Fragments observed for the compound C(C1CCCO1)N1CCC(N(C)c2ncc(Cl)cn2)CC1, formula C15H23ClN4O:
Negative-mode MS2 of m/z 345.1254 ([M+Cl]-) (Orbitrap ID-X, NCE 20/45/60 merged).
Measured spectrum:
345.1277, 100 | 120.0812, 67 | 170.0272, 45 | 41.0027, 14 | 106.0656, 12 | 155.0162, 4 | 162.0916, 2
